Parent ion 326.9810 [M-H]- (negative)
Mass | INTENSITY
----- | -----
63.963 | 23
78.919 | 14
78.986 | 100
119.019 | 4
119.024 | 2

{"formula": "C12H13BrN2O2S", "groups": "sulfone; aniline nitrogen; nitrile; benzene ring; aryl bromide", "smiles": "CS(=O)(=O)C1(CNc2ccc(Br)cc2C#N)CC1", "instrument": "Bruker timsTOF Pro 2", "collision_energy": "60 eV", "ccs": "163.3"}
